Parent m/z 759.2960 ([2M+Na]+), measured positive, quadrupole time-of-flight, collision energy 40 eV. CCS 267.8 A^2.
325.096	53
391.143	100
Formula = C21H21FN2O3
Fragments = 391.143 C21H21FN2NaO3+; 325.096 C16H15FN2NaO3+
Smiles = O=C(CN1C(=O)C2C3C=CC(C3)C2C1=O)NCC1(c2cccc(F)c2)CC1
